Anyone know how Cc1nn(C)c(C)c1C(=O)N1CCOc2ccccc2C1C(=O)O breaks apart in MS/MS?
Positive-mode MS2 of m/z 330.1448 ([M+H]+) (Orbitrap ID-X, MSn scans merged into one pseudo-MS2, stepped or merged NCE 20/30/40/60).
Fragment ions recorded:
ions = {42.0338: (0.02, "C2H4N+"), 53.0386: 0.02, 56.0494: (0.05, "C3H6N+"), 65.0385: (0.04, "C5H5+"), 66.0464: (0.05, "C5H6+"), 67.0178: 0.03, 79.0541: (0.03, "C6H7+"), 105.0695: (0.02, "C8H9+"), 110.0836: (0.03, "C6H10N2+"), 111.0916: (0.11, "C6H11N2+"), 131.0490: (0.03, "C9H7O+"), 137.0709: (1.00, "C7H9N2O+"), 148.0756: (0.08, "C9H10NO+"), 192.0656: (0.10, "C10H10NO3+"), 330.1450: (0.14, "C17H20N3O4+")}
